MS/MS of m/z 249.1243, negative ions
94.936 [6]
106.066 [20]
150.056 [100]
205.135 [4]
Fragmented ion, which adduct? [M-H]-. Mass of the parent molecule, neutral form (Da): 250.1317. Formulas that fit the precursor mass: C11H20F2N2S (+0.2 ppm), C13H18N2O3 (-0.7 ppm), C8H19ClN6O (+2.8 ppm), C7H19N6O2P (+3.5 ppm). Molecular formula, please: C13H18N2O3. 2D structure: Cc1ccc(C(=O)O)cc1NC(=O)NC(C)(C)C. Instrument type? Orbitrap ID-X. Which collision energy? 30% (normalized).
